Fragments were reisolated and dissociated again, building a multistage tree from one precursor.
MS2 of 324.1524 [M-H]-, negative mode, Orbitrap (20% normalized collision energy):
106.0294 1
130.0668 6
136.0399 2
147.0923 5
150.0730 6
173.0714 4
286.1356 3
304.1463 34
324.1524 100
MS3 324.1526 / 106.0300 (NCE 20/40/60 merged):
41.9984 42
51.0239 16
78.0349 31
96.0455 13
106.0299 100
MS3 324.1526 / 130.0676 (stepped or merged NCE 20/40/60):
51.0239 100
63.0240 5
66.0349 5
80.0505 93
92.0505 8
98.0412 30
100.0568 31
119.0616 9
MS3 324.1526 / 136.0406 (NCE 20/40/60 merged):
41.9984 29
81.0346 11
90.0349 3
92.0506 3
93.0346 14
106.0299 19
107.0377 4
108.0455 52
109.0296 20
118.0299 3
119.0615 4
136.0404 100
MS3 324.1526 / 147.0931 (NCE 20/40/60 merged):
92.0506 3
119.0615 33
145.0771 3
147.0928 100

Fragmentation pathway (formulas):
C16H20F2N3O2-, minus C10H11FN2O gives C6H9FNO-
C16H20F2N3O2-, minus C9H14F2N2 gives C7H6NO2-
C16H20F2N3O2-, minus C7H9F2NO2 gives C9H11N2-
Formula	C16H21F2N3O2
Smiles	O=C(Nc1cnc2c(c1)CCCC2)N1CCC(F)(F)C(CO)C1
